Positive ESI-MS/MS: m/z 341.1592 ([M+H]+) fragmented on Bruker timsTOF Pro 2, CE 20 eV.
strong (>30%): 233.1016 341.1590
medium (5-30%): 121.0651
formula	C16H19F3N4O
fragments	233.1016 C9H12F3N4+, 121.0651 C8H9O+
diagnostic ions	121.0651 = methoxybenzyl
smiles	COc1ccc(CN(C)c2nc(N(C)C)cc(C(F)(F)F)n2)cc1
